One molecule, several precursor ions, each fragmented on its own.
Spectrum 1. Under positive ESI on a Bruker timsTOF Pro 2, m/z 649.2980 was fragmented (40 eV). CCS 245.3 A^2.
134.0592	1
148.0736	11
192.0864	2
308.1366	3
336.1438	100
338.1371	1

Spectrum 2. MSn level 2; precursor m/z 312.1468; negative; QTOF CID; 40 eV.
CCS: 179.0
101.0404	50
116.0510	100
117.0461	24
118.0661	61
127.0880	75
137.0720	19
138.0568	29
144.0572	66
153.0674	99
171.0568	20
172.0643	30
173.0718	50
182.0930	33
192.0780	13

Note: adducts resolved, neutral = 313.1544 from 649.2980 as [2M+Na]+, 313.1541 from 312.1468 as [M-H]-.
FORMULA	C16H19N5O2
FRAGMENTS	from the [2M+Na]+ precursor, 336.1438 C16H19N5NaO2+, 148.0736 C7H11NNaO+
SMILES	C1(NC(=O)Cn2cc(-c3ccccc3)nn2)(C(N)=O)CCCC1
